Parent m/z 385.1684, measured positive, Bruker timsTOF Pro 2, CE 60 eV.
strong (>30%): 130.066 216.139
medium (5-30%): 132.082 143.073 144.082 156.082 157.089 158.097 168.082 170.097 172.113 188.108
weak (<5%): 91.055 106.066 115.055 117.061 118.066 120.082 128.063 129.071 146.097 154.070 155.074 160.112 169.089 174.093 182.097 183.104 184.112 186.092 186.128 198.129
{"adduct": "[M+H]+", "formula": "C22H25ClN2O2", "groups": "amide; aniline nitrogen; benzene ring; aryl chloride", "smiles": "CC(C(=O)NCc1ccccc1Cl)N1CC2(CCOCC2)c2ccccc21", "name": "N-[(2-chlorophenyl)methyl]-2-{1,2-dihydrospiro[indole-3,4'-oxan]-1-yl}propanamide"}
